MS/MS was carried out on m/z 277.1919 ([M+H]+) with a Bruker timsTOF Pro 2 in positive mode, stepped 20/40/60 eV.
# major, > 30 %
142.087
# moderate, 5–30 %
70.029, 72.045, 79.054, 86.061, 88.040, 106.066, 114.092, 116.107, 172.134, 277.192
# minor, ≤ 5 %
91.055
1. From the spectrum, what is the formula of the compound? C16H24N2O2
2. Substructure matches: amide, primary amine, benzene ring, morpholine
3. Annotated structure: CC1OCCN(C(=O)C(C)C(N)c2ccccc2)C1C
